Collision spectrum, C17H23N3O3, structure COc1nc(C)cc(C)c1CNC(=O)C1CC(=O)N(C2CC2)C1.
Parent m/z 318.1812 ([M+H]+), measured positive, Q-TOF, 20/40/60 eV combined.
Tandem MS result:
big peaks, > 30 %:
120.081 [C8H10N+], 150.092 [C9H12NO+]
mid-size peaks, 5–30 %:
77.039 [C6H5+], 93.070, 107.073 [C7H9N+], 122.097 [C8H12N+], 138.092 [C8H12NO+], 318.182 [C17H24N3O3+]
